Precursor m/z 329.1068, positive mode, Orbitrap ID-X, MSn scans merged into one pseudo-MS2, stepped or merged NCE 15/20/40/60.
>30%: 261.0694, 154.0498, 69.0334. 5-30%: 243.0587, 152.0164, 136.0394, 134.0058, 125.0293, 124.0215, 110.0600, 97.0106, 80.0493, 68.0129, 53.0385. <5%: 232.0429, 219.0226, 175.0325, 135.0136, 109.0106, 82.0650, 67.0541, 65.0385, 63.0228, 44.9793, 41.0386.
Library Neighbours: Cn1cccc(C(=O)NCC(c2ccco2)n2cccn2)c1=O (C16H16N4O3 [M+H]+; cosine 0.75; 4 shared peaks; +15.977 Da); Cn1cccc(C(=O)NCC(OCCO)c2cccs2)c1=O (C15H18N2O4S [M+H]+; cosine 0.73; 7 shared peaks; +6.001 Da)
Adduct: [M+H]+
Formula: C16H16N4O2S
Precursor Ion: C16H17N4O2S+
Smiles: O=C(NCC(c1cccs1)n1cccn1)c1cc(C2CC2)on1
